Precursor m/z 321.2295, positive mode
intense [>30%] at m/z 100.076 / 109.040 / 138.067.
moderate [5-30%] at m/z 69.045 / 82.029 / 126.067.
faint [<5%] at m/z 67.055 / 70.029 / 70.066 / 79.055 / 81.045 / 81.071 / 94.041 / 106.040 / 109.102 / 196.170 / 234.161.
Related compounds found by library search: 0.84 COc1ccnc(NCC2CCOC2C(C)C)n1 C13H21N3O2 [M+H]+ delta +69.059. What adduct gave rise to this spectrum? [M+H]+. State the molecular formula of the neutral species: C17H28N4O2. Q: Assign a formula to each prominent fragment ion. 138.067 C6H8N3O+, 109.040 C5H5N2O+, 100.076 C5H10NO+. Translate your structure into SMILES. C(N1CCOCC1)C1(CNc2nccc(OC)n2)CCCCC1. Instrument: Bruker timsTOF Pro 2. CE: 60 eV. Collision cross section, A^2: 175.8.
